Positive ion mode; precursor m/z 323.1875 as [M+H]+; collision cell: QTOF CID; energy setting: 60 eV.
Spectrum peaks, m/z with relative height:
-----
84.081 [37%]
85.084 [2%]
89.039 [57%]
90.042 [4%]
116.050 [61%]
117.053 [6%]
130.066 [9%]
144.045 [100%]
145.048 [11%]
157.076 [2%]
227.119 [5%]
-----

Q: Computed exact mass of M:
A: 322.1794
Q: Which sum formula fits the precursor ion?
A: C19H23N4O+
Q: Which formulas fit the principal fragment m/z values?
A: 144.045 C9H6NO+, 116.050 C8H6N+, 84.081 C5H10N+
Q: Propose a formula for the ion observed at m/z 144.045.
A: C9H6NO+
Q: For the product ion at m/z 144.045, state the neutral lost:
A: C10H17N3
Q: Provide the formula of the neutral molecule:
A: C19H22N4O
Q: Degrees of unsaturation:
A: 11
Q: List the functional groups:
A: amide; benzene ring; indole; pyrrolidine; pyrazole
Q: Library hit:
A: 2-{2-[(3,5-dimethyl-1H-pyrazol-1-yl)methyl]pyrrolidine-1-carbonyl}-1H-indole
Q: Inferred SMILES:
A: c1c(C)nn(CC2CCCN2C(=O)c2cc3ccccc3[nH]2)c1C
